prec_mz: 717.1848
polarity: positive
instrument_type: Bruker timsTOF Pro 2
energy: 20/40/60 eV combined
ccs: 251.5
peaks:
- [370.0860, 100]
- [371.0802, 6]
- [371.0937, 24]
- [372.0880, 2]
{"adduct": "[2M+Na]+", "formula": "C15H16F3NO5"}
